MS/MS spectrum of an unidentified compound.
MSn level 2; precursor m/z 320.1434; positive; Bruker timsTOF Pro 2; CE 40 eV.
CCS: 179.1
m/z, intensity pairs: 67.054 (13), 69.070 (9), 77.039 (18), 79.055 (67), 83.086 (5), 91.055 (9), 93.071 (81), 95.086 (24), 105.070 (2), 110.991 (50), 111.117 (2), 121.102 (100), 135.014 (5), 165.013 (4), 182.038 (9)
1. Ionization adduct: [M+H]+
2. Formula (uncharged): C16H21N3O2S
3. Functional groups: amide; thiophene
4. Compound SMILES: O=C(CCC1CCCCC1)NCc1noc(-c2cccs2)n1
